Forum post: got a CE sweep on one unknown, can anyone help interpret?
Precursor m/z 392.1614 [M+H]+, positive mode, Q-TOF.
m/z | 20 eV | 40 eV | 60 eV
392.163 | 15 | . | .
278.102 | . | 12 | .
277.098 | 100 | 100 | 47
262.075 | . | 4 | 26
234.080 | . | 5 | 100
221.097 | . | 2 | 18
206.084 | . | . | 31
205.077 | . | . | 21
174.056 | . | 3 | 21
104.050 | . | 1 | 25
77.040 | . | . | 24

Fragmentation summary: 277.098 C17H13N2O2+; 262.075 C16H10N2O2+; 205.077 C14H9N2+; 77.040 C6H5+. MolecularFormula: C22H21N3O4. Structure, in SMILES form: COc1cccc(-c2nn(-c3ccccc3)cc2C(=O)N2CCC(C(=O)O)C2)c1.
